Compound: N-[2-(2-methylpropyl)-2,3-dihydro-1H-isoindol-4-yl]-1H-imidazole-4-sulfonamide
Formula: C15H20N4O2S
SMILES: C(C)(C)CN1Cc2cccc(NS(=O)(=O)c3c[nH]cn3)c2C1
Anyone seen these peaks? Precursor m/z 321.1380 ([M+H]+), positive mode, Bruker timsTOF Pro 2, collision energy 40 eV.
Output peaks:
peaks:
  118.066: 84  # C8H8N+
  119.074: 216  # C8H9N+
  120.081: 170  # C8H10N+
  126.128: 70
  133.077: 999  # C8H9N2+
  147.092: 540  # C9H11N2+
  189.139: 75  # C12H17N2+
  190.147: 261  # C12H18N2+
